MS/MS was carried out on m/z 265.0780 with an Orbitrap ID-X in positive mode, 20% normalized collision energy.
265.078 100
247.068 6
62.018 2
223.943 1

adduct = [M+H]+
formula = C13H10F2N2O2
rdbe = 9
smiles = O=C(O)c1nn(-c2cccc(F)c2F)c2c1CCC2
name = 1-(2,3-difluorophenyl)-1H,4H,5H,6H-cyclopenta[c]pyrazole-3-carboxylic acid
